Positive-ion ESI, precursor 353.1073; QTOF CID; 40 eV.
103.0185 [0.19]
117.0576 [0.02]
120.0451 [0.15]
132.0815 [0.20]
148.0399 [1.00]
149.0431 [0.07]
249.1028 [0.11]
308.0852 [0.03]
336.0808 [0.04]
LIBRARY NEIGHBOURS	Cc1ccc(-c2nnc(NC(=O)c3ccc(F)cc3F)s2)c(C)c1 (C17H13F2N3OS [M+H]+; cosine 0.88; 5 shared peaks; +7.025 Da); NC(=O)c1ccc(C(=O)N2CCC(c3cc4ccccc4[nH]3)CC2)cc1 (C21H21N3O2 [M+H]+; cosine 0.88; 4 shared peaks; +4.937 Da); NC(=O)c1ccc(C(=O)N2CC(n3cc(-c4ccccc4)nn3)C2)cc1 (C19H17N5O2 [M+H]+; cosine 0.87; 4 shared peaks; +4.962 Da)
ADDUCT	[M+H]+
NEUTRAL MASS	352.0994
FORMULA	C18H16N4O2S
PRECURSOR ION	C18H17N4O2S+
SMILES	Cc1ccc(-c2nnc(NC(=O)c3ccc(C(N)=O)cc3)s2)c(C)c1
